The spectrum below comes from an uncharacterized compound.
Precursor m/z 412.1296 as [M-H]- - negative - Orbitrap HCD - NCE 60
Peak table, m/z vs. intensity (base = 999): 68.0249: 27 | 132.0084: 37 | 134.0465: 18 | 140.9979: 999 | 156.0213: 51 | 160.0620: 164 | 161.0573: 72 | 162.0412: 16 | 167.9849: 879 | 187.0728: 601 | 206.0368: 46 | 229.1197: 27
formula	C19H20ClN7O2
smiles	COc1ccc(Cl)cc1NC(=O)C1CCCN(c2cc(-n3cncn3)ncn2)C1
